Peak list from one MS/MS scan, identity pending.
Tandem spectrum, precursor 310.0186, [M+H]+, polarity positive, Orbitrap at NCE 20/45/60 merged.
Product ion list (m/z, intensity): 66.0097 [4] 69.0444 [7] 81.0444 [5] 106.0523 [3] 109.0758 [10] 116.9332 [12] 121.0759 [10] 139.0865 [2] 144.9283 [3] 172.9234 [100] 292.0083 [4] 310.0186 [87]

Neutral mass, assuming [M+H]+: 310.0186 - 1.0073 = 309.0113 Da.
The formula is C12H12BrN3O2 (+0.1 ppm, RDBE 8).
Proposed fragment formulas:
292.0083 C12H11BrN3O+, loss of water (H2O)
172.9234 C5H2BrO2+, loss of C7H11N3
121.0759 C7H9N2+, loss of C5H4BrNO2
116.9332 C3H2Br+, loss of C9H11N3O2
109.0758 C6H9N2+, loss of C6H4BrNO2
81.0444 C4H5N2+, loss of C8H8BrNO2
69.0444 C3H5N2+, loss of C9H8BrNO2
Bond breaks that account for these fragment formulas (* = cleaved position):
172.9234 *C(=O)c1ccc(Br)o1
121.0759 *CC(C*)Cn1ccnc1
81.0444 *Cn1ccnc1
69.0444 *n1ccnc1
Annotation: O=C(c1ccc(Br)o1)N1CC(Cn2ccnc2)C1, C12H12BrN3O2
